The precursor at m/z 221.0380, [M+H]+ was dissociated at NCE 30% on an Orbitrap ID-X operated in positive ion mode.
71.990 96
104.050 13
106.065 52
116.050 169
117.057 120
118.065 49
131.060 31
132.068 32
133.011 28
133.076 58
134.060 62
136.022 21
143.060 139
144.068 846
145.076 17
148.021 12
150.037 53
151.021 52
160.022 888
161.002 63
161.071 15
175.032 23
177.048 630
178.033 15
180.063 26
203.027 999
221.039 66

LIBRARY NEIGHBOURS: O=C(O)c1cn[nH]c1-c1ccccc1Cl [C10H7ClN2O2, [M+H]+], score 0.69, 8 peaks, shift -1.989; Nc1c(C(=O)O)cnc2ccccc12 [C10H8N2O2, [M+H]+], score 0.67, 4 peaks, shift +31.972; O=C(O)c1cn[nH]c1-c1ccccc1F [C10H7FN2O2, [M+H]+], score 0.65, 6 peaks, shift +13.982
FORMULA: C10H8N2O2S
FRAGMENTS: 203.027 C10H7N2OS+, 177.048 C9H9N2S+, 160.022 C9H6NS+
NEUTRAL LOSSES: H2O (water) to 203.027; CO2 (carbon dioxide) to 177.048
SMILES: C(=O)(O)c1snc(-c2ccccc2)c1N
